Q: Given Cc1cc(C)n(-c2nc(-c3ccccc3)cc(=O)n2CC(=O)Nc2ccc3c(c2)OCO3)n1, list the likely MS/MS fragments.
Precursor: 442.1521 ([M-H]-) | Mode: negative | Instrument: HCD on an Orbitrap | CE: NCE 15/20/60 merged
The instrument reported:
265.1094 | 100% "C15H13N4O-"; 120.0562 | 22%; 442.1529 | 6% "C24H20N5O4-"; 169.0402 | 5% "C10H5N2O-";
95.0610 | 4% "C5H7N2-"; 346.0843 | 4% "C19H12N3O4-"
